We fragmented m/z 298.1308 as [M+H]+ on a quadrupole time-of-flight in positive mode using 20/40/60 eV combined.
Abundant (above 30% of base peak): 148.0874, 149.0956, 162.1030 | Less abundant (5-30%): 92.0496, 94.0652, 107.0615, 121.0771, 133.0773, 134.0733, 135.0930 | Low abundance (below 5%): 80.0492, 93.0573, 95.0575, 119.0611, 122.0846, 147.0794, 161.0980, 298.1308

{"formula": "C15H15N5O2", "smiles": "Cc1ncc2c(n1)CN(Cc1nnc(-c3ccco3)o1)CC2", "name": "2-(furan-2-yl)-5-({2-methyl-5H,6H,7H,8H-pyrido[3,4-d]pyrimidin-7-yl}methyl)-1,3,4-oxadiazole"}
